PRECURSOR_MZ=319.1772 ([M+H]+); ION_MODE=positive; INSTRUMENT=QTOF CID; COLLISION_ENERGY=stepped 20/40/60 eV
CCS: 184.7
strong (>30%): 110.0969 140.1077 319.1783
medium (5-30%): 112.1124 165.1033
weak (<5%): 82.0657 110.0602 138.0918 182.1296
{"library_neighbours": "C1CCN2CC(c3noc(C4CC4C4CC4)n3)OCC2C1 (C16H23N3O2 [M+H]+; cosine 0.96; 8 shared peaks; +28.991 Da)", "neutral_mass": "318.1692", "formula": "C16H22N4O3", "smiles": "Cc1noc(C)c1Cc1nc(C2CN3CCCCC3CO2)no1", "name": "5-[(3,5-dimethyl-1,2-oxazol-4-yl)methyl]-3-[(3R)-octahydropyrido[2,1-c][1,4]oxazin-3-yl]-1,2,4-oxadiazole"}
